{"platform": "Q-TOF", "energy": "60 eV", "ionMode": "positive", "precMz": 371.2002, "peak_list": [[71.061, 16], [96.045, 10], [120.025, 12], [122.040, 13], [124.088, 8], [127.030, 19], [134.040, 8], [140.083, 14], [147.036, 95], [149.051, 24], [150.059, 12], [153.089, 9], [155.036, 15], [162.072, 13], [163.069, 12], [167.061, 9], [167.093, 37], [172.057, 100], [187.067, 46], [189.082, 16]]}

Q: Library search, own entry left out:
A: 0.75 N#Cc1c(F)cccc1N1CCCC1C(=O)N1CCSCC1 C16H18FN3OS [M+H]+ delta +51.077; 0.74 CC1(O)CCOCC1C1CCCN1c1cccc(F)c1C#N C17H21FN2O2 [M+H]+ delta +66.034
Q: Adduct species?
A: [M+H]+
Q: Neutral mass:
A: 370.1917
Q: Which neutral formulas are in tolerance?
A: C16H24F2N6O2 (+0.1 ppm), C19H23FN6O (+3.2 ppm), C14H30N2O9 (-6.0 ppm); 59 CHNOPSFCl formulas within 10 ppm
Q: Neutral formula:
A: C19H23FN6O
Q: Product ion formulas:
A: 189.082 C11H10FN2+; 187.067 C11H8FN2+; 172.057 C11H7FN+; 167.093 C7H11N4O+; 149.051 C8H6FN2+; 147.036 C8H4FN2+; 140.083 C6H10N3O+; 127.030 C8H3N2+
Q: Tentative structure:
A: N#Cc1c(F)cccc1N1CCC(N(C)Cc2cc(=O)[nH]c(N(C)C)n2)C1
